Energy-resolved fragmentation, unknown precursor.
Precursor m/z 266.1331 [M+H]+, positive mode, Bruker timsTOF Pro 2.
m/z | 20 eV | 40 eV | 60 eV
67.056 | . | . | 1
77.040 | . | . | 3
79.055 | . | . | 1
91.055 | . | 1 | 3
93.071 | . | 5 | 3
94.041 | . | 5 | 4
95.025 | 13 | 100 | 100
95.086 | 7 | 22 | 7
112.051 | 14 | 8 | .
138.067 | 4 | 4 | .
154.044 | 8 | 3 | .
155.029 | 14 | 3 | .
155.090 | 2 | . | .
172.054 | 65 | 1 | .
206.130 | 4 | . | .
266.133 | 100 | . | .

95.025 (C4H3N2O+) becomes the base peak at high energy, while 266.133 (C13H20N3OS+) holds that role at low energy.
Which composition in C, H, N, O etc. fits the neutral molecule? C13H19N3OS
Please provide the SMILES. O=C(c1cc[nH]n1)N1CCSC2(CCCCC2)C1
